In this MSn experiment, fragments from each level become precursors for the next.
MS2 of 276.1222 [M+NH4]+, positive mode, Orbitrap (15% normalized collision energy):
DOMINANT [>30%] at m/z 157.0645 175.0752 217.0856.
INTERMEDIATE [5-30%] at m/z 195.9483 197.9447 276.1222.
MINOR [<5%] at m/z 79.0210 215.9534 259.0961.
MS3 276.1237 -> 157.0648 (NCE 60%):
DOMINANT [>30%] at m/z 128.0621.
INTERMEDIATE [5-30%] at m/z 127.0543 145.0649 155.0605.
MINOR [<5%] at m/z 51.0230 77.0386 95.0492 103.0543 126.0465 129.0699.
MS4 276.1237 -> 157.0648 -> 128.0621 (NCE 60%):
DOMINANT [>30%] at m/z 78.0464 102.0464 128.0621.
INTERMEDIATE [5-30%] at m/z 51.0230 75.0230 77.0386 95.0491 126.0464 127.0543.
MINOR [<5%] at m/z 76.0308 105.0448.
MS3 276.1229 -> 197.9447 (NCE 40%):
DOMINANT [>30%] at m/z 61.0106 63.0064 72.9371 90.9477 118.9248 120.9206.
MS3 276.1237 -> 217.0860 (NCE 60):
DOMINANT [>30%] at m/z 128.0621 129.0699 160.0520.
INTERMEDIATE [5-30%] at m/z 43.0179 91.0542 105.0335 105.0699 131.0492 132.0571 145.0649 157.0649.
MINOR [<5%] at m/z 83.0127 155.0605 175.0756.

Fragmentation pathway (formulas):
C15H18NO4+ -(C4H9NO3)-> C11H9O+ -(CHO)-> C10H8+
C15H18NO4+ -(C2H5NO)-> C13H13O3+
Formula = C15H14O4
Class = Benzenoids / Naphthalenes
Smiles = CC(=O)Oc1cc(C)c(OC(C)=O)c2ccccc12
Name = Acetomenaphthone
